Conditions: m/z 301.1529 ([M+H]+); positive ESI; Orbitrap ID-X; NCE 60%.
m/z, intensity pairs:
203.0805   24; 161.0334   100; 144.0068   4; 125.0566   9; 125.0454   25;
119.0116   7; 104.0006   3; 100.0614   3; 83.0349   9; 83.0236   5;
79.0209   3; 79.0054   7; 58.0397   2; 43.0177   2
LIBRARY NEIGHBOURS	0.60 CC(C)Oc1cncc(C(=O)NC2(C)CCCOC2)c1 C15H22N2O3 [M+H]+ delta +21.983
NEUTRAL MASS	300.1465
FORMULA	C12H21ClN6O
SMILES	CCCCN(NC(C)=O)c1nc(Cl)nc(NC(C)C)n1
NAME	Acetic acid N'-butyl-N'-(4-chloro-6-isopropylamino-[1,3,5]triazin-2-yl)-hydrazide
